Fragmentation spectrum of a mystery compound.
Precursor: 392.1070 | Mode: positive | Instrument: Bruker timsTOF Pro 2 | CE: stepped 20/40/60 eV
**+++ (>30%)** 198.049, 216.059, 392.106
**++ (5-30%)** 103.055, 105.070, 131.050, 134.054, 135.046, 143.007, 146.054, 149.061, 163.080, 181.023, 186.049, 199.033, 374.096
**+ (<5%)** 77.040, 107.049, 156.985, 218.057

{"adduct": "[M+H]+", "formula": "C20H19ClFNO4", "groups": "carboxylic acid; amide; benzene ring; aryl fluoride; aryl chloride", "smiles": "O=C(CCc1ccc(C(=O)O)cc1)NC1CCOC1c1ccc(Cl)c(F)c1", "name": "4-(2-{[2-(4-chloro-3-fluorophenyl)oxolan-3-yl]carbamoyl}ethyl)benzoic acid"}
